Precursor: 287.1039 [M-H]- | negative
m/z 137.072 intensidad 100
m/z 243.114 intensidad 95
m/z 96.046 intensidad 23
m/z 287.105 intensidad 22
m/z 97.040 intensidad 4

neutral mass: 288.1110
formula: C15H16N2O4
fragments: 243.114 C14H15N2O2-, 137.072 C7H9N2O-, 97.040 C4H5N2O-
smiles: CC1CN(Cc2nc(C(=O)O)co2)Cc2ccccc2O1
name: 2-[(2-methyl-2,3,4,5-tetrahydro-1,4-benzoxazepin-4-yl)methyl]-1,3-oxazole-4-carboxylic acid
instrument: Bruker timsTOF Pro 2
collision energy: 20 eV
ccs: 176.1
